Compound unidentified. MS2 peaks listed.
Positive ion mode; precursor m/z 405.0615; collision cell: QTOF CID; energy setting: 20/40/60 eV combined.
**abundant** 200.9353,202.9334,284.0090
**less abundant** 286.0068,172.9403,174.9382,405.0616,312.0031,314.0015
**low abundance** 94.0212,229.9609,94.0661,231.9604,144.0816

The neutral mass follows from [M+H]+ as 405.0615 - 1.0073 = 404.0542 Da.
Allowing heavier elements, C19H18BrFN2O2 fits at +1.6 ppm (RDBE 11).
What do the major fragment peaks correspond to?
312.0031 C13H12BrFNO2+, loss of C6H7N
284.0090 C12H12BrFNO+, loss of C7H7NO
229.9609 C8H6BrFNO+, loss of C11H13NO
200.9353 C7H3BrFO+, loss of C12H16N2O
172.9403 C6H3BrF+, loss of C13H16N2O2
94.0212 C6H3F+, loss of C13H16BrN2O2
Pieces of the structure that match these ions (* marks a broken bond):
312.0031 *C(=O)C1CCN(C(=O)c2cc(F)ccc2Br)CC1
284.0090 *C1CCN(C(=O)c2cc(F)ccc2Br)CC1
200.9353 *C(=O)c1cc(F)ccc1Br
172.9403 *c1cc(F)ccc1Br
These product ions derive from O=C(Nc1ccccc1)C1CCN(C(=O)c2cc(F)ccc2Br)CC1, molecular formula C19H18BrFN2O2.
